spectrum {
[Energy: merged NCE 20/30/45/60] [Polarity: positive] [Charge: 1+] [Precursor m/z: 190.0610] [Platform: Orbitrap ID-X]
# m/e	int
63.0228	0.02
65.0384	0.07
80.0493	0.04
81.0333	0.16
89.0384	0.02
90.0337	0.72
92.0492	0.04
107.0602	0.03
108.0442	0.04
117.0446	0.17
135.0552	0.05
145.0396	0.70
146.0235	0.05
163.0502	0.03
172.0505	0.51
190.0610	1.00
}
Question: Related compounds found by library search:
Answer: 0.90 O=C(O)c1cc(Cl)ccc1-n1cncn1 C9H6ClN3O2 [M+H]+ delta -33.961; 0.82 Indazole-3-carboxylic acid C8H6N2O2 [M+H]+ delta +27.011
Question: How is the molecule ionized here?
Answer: [M+H]+
Question: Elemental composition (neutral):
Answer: C9H7N3O2
Question: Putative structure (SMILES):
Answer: O=C(O)c1ccccc1-n1cncn1
